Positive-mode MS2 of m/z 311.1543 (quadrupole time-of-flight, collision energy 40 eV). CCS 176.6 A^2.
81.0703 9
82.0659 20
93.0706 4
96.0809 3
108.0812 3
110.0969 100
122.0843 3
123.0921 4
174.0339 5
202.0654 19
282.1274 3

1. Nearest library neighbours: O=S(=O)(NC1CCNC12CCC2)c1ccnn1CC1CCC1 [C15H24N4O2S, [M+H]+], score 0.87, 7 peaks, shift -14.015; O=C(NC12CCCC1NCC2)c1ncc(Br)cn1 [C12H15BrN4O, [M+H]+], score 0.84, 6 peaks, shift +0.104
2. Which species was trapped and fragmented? [M+H]+
3. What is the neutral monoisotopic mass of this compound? 310.1463
4. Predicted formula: C14H22N4O2S
5. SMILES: c1(C2CC2)cc(S(=O)(=O)NC23CCCC2NCC3)n(C)n1
6. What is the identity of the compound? 3-cyclopropyl-1-methyl-N-{octahydrocyclopenta[b]pyrrol-3a-yl}-1H-pyrazole-5-sulfonamide
